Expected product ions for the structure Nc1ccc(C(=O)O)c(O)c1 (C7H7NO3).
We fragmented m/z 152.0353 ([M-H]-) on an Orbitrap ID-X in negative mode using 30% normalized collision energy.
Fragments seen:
m/z=40.019, relInt=3; m/z=66.034, relInt=7; m/z=67.018, relInt=7; m/z=108.045, relInt=100; m/z=152.035, relInt=7
